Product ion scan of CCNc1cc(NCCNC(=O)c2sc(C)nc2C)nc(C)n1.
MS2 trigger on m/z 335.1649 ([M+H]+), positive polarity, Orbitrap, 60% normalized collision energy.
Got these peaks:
high | 112.0213 [C5H6NS+],140.0163 [C6H6NOS+],153.1133 [C7H13N4+],183.0585 [C8H11N2OS+]
mid | 59.0602 [C2H7N2+],70.9947,145.0759,179.1291 [C9H15N4+]
